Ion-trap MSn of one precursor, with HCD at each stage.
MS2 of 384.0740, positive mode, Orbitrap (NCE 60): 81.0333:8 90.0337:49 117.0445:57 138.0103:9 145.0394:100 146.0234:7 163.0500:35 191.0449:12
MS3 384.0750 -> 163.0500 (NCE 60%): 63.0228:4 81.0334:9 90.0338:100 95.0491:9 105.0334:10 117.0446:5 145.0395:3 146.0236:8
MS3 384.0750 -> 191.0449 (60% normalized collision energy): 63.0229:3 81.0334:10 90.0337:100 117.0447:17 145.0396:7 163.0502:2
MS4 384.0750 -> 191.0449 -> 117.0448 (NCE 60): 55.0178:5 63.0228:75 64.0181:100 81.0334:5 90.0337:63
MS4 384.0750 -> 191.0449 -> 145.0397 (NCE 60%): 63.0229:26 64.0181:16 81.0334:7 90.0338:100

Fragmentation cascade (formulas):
C19H15ClN3O4+ -(C11H8ClNO2)-> C8H7N2O2+
C19H15ClN3O4+ -(C10H8ClNO)-> C9H7N2O3+ -(C2H2O3)-> C7H5N2+
C19H15ClN3O4+ -(C10H8ClNO)-> C9H7N2O3+ -(CH2O2)-> C8H5N2O+
What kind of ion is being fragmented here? [M+H]+. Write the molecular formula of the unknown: C19H14ClN3O4. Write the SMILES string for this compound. C1(OC(=O)c2n[nH]c(=O)c3ccccc23)CCN(c2ccccc2Cl)C1=O.
